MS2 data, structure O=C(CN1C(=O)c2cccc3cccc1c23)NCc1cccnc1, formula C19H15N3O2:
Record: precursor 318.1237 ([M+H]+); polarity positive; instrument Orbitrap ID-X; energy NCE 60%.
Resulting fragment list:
- large: 182.0601 [C12H8NO+]
- medium: 92.0494 [C6H6N+] / 154.0650 [C11H8N+]
- small: 65.0385
